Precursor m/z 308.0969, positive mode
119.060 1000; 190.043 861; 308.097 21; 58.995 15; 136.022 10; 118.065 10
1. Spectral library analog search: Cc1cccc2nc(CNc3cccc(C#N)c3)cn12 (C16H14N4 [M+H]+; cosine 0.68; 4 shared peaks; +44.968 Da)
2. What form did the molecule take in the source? [M+H]+
3. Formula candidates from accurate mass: C16H13N5S (+1.5 ppm), C13H14FN5OS (-2.2 ppm), C11H17NO9 (-2.3 ppm), C7H19ClFN5O3S (+4.9 ppm); 22 CHNOPSFCl formulas within 5 ppm
4. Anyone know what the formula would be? C16H13N5S
5. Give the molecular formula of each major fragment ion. 190.043 C9H8N3S+, 119.060 C7H7N2+
6. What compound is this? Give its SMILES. c12ccccc1ncn2Cc1nnc(Nc2ccccc2)s1
7. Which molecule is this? 5-(1H-benzimidazol-1-ylmethyl)-N-phenyl-1,3,4-thiadiazol-2-amine
8. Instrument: Orbitrap ID-X
9. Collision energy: NCE 20
